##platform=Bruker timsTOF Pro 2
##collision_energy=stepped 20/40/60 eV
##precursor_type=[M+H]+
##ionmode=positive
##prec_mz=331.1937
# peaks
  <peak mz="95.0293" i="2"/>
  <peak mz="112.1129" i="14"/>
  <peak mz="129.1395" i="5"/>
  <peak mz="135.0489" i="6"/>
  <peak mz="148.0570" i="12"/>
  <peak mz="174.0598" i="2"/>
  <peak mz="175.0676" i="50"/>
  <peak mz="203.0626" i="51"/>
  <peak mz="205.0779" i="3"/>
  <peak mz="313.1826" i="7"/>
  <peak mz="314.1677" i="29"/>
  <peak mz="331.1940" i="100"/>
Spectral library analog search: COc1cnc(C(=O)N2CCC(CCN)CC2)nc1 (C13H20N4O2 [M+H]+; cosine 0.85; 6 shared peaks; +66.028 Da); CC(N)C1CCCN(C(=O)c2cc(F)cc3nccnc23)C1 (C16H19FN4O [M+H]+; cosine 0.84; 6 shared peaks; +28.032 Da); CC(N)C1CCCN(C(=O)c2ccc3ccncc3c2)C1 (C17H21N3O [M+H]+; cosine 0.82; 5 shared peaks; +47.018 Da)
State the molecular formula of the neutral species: C18H23FN4O
Determine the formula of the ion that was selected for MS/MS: C18H24FN4O+
Structural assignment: CC(N)C1CCCN(C(=O)Cc2ccn(-c3ccc(F)cc3)n2)C1
Substance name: 1-[3-(1-aminoethyl)piperidin-1-yl]-2-[1-(4-fluorophenyl)-1H-pyrazol-3-yl]ethan-1-one
